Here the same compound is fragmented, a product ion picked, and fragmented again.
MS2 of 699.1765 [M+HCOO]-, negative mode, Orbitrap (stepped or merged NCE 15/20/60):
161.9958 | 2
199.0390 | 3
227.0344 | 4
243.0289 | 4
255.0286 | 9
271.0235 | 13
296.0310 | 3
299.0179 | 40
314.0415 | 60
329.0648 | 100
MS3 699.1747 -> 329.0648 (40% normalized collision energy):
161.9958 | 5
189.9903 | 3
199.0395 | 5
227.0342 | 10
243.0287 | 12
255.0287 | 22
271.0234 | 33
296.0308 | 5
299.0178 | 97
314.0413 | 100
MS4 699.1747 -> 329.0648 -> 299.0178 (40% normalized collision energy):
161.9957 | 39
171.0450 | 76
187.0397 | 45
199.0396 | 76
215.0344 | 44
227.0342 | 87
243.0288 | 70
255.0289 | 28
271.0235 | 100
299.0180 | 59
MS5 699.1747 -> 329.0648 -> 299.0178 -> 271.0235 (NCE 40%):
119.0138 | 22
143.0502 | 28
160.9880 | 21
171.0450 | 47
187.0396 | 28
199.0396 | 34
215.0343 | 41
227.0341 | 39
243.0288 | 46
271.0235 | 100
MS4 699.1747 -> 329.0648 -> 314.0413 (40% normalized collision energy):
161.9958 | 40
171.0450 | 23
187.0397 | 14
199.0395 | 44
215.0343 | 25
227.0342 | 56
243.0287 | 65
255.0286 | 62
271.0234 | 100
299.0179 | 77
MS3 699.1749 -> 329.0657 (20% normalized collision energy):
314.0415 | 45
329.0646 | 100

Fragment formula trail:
C30H35O19- -(C13H22O12)-> C17H13O7- -(C2H6)-> C15H7O7- -(CO)-> C14H7O6-
C30H35O19- -(C13H22O12)-> C17H13O7- -(CH3)-> C16H10O7-
formula: C29H34O17
smiles: COc1cc2occ(-c3ccc(OC4OC(COC5OC(CO)C(O)C(O)C5O)C(O)C(O)C4O)c(O)c3)c(=O)c2c(OC)c1O
